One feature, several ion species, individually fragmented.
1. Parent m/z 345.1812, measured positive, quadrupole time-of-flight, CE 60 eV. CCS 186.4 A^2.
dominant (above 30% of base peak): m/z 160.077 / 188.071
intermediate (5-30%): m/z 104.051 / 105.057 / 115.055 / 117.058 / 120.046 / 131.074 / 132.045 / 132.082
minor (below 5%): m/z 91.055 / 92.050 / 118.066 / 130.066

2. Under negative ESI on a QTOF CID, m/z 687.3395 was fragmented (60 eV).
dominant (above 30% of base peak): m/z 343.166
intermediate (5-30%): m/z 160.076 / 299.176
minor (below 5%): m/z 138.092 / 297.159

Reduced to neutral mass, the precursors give 344.1739 from 345.1812 as [M+H]+; 344.1734 from 687.3395 as [2M-H]-.
{"formula": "C19H24N2O4", "fragments": "from the [M+H]+ precursor, 188.071 C11H10NO2+; 160.077 C10H10NO+; 132.045 C8H6NO+; 120.046 C7H6NO+; 117.058 C8H7N+", "smiles": "O=C(O)CCC1CCCN(C(=O)c2ccc(N3CCCC3=O)cc2)C1"}
